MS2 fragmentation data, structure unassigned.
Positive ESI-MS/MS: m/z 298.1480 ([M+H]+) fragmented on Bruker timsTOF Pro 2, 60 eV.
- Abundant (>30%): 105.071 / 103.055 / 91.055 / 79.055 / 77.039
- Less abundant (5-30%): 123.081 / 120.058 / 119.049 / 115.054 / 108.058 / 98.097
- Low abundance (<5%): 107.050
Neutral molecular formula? C15H23NO3S. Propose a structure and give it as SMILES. COc1cc(C)c(C)cc1S(=O)(=O)N1CCCCCC1.
